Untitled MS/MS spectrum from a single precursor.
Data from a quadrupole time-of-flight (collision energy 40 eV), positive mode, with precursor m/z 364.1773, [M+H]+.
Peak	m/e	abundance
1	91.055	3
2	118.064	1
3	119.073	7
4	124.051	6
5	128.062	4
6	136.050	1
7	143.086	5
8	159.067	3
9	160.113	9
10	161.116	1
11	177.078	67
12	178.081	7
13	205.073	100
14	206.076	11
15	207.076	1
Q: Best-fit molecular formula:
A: C20H21N5O2
Q: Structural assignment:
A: Cn1ncc2c(=O)[nH]c(CCC(=O)N3CC4CC4(c4ccccc4)C3)nc21
